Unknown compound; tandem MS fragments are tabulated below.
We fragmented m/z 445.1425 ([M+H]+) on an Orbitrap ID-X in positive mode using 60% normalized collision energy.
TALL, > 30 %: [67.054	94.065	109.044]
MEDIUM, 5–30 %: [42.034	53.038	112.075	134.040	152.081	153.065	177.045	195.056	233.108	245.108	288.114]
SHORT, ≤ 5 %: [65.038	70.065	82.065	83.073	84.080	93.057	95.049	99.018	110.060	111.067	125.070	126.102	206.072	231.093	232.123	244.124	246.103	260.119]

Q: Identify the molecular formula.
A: C22H22ClFN4O3
Q: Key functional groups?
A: methoxy; urea; benzene ring; piperidine; aryl fluoride; aryl chloride
Q: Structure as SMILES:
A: COc1ccc(Cl)cc1NC(=O)N1CCCC(c2nnc(Cc3ccc(F)cc3)o2)C1
